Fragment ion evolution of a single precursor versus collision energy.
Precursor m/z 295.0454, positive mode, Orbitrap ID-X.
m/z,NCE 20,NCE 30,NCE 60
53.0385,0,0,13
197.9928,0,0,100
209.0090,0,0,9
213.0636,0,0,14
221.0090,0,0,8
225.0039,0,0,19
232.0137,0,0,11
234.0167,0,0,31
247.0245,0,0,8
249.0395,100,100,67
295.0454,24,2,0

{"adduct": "[M+H]+", "fragments": "249.0395 C10H9ClF3N2+, 234.0167 C9H6ClF3N2+, 232.0137 C10H6ClF3N+, 225.0039 C7H5ClF3N2O+, 213.0636 C10H8F3N2+, 53.0385 C4H5+", "formula": "C11H10ClF3N2O2", "smiles": "O=C(O)C1CCCN1c1ncc(C(F)(F)F)cc1Cl"}
